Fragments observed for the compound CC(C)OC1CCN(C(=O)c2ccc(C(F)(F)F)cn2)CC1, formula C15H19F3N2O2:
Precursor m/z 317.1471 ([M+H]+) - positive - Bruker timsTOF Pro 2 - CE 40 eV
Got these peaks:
peak_mz    abundance  Ion
110.0603   2          C6H8NO+
146.0217   100        C6H3F3N+
164.0322   7
174.0163   24         C7H3F3NO+
203.0428   8          C8H6F3N2O+
257.0897   2          C12H12F3N2O+
